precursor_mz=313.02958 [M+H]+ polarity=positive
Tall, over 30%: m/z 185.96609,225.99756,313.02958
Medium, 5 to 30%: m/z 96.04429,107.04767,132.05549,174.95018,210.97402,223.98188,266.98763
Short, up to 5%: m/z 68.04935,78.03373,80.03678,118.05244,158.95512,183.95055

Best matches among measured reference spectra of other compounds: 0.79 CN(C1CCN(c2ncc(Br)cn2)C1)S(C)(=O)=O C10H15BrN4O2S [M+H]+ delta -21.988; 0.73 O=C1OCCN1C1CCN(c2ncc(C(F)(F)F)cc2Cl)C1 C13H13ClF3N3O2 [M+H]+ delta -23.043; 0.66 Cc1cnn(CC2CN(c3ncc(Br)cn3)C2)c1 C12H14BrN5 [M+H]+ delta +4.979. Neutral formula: C11H13BrN4O2. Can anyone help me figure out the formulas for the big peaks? 225.99756 C8H9BrN3+, 223.98188 C8H7BrN3+, 185.96609 C5H5BrN3+. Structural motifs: carbamate, pyrrolidine, pyrimidine, aryl bromide. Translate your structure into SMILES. O=C1OCCN1C1CCN(c2ncc(Br)cn2)C1. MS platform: Orbitrap ID-X, MSn scans merged into one pseudo-MS2. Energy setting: NCE 20/40/45/60 merged.
